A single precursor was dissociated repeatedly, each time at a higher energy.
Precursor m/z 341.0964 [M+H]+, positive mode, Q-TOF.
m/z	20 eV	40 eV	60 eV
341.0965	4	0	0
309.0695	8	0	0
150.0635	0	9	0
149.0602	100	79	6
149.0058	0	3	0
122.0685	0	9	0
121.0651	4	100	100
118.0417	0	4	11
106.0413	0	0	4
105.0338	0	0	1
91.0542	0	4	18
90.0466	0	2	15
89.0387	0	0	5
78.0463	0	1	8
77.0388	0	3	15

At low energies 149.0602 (C9H9O2+) dominates the spectrum; 121.0651 (C8H9O+) does so at high energies.
Major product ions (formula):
149.0602 C9H9O2+; 121.0651 C8H9O+; 118.0417 C8H6O+; 91.0542 C7H7+; 90.0466 C7H6+; 77.0388 C6H5+
Suggest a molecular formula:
C18H16N2O3S
Structure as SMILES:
COC(=O)c1ccc(CSc2nnc(Cc3ccccc3)o2)cc1
